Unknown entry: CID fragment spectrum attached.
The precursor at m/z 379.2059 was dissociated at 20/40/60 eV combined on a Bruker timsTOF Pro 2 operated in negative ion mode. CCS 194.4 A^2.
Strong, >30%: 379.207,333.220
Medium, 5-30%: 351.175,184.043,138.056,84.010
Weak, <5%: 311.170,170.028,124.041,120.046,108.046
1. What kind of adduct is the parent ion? [M-H]-
2. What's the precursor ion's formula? C20H31N2O3S-
3. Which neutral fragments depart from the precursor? C2H4 (ethylene) to 351.175
4. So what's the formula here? C20H32N2O3S
5. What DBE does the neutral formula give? 6
6. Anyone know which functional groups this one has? amide; imide; thioether
7. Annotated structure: C1SCCC12CC(=O)N(CC(=O)NC1CCC(C(C)(C)CC)CC1)C2=O
